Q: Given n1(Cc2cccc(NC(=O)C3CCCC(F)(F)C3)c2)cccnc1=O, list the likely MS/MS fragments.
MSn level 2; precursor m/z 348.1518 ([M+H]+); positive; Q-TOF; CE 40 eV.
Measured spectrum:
strong (>30%): 232.1142 252.1202
medium (5-30%): 99.0608 106.0654 184.1128 204.1188 212.1079
CCS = 188.1
